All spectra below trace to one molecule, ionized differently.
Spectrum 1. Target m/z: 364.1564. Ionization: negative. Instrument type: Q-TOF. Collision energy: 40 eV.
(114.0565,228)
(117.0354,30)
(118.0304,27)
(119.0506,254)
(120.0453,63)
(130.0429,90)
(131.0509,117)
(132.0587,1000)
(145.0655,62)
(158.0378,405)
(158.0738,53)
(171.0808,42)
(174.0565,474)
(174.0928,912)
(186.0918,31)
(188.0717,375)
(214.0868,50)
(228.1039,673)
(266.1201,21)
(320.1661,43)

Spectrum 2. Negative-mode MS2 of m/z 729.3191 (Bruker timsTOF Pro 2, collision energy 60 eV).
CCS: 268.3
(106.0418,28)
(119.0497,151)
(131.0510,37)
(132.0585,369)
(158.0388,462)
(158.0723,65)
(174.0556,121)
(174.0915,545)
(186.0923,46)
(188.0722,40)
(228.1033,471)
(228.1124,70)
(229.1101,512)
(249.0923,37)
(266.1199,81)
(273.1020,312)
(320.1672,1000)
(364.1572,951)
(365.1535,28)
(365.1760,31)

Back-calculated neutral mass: 365.1637 from 364.1564 as [M-H]-, 365.1632 from 729.3191 as [2M-H]-.
- Which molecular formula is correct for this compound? C22H23NO4
- Main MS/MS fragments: from the [2M-H]- precursor, 364.1572 C22H22NO4-, 320.1672 C21H22NO2-, 228.1033 C14H14NO2-, 174.0915 C11H12NO-, 158.0388 C10H6O2-
- Structure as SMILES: c1(C2CC2C(=O)N2CCC(C(=O)O)C2)ccc(OCc2ccccc2)cc1
